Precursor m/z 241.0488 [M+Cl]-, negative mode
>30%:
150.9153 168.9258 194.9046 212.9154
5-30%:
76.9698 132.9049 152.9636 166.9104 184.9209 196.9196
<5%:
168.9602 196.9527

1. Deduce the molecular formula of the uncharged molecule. C8H14O6
2. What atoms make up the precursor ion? C8H14ClO6-
3. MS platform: Orbitrap ID-X
4. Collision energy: merged NCE 15/20/60
